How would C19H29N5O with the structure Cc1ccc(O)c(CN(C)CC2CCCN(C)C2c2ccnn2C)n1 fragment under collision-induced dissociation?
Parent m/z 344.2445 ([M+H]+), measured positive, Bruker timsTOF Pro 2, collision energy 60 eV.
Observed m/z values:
81.0346  7
83.0610  2 "C4H7N2+"
92.0499  4 "C6H6N+"
94.0659  50 "C6H8N+"
95.0496  14
95.0609  5 "C5H7N2+"
122.0606  100 "C7H8NO+"
149.1086  3 "C9H13N2+"
CCS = 179.6
